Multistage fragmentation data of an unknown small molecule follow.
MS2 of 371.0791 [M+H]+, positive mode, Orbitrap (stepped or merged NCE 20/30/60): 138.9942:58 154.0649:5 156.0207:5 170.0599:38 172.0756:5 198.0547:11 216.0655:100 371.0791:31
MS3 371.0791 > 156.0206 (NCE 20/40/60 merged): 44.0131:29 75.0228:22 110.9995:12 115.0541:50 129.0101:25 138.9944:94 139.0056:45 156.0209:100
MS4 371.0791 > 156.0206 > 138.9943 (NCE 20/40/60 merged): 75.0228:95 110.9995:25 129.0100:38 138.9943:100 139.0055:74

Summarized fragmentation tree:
C19H16ClN2O4+ -(C12H9NO3)-> C7H7ClNO+ -(H3N)-> C7H4ClO+
Q: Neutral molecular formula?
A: C19H15ClN2O4
Q: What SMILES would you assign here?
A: O=C(NC(Cc1cc(=O)[nH]c2ccccc12)C(=O)O)c1ccccc1Cl
